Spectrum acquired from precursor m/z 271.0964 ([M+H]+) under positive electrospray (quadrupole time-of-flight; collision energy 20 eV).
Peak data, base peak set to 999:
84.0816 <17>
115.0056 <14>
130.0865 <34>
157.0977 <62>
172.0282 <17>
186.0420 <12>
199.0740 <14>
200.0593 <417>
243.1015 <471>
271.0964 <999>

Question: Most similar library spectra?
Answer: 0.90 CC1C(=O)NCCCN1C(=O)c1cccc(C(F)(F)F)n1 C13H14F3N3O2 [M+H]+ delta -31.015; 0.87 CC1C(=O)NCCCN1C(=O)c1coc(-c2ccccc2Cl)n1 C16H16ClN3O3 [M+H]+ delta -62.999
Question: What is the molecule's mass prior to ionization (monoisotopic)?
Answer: 270.0884
Question: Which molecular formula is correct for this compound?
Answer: C11H15ClN4O2
Question: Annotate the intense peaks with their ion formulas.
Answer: 243.1015 C10H16ClN4O+; 200.0593 C8H11ClN3O+; 157.0977 C7H13N2O2+
Question: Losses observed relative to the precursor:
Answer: CO (carbon monoxide) to 243.1015
Question: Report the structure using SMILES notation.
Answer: CC1C(=O)NCCCN1C(=O)Cn1cc(Cl)cn1
Question: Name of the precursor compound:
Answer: (3S)-4-[2-(4-chloro-1H-pyrazol-1-yl)acetyl]-3-methyl-1,4-diazepan-2-one
